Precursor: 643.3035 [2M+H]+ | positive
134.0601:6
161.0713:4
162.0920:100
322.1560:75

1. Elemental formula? C19H19N3O2
2. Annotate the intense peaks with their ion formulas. 322.1560 C19H20N3O2+; 162.0920 C10H12NO+; 161.0713 C9H9N2O+; 134.0601 C8H8NO+
3. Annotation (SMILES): O=C(NC1CCCOC1c1ccncc1)c1ccc2[nH]ccc2c1
4. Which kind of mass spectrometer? Bruker timsTOF Pro 2
5. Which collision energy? 20/40/60 eV combined
6. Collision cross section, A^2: 253.2
